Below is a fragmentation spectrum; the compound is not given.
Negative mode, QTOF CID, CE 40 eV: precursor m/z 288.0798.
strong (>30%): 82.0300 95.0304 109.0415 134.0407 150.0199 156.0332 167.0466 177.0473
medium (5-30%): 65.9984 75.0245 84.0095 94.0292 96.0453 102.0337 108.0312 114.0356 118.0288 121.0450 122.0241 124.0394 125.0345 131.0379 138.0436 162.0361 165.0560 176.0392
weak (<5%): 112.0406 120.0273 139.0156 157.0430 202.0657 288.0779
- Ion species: [M-H]-
- What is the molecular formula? C14H12FN3O3
- Which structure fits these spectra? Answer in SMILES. O=C1CCC(C(=O)Nc2cc(-c3ccccc3F)no2)N1
